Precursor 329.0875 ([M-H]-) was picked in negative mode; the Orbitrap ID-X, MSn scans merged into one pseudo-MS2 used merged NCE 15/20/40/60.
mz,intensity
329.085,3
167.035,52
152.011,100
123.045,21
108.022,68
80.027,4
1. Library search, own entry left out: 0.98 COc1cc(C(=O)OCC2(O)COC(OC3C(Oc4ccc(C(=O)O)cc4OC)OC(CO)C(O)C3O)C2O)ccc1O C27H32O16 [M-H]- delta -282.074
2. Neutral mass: 330.0951
3. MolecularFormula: C14H18O9
4. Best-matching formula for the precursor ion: C14H17O9-
5. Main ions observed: 167.035 C8H7O4-; 152.011 C7H4O4-; 123.045 C7H7O2-; 108.022 C6H4O2-; 80.027 C5H4O-
6. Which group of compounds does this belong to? Hydrolyzable tannins
7. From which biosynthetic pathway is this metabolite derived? Shikimates and Phenylpropanoids / Phenolic acids (C6-C1) / Simple phenolic acids
8. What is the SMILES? COc1cc(C(=O)O)ccc1OC1OC(CO)C(O)C(O)C1O
9. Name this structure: VANILLIC ACID 4-BETA-D-GLUCOSIDE
10. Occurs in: Picea glauca, Picea abies and others
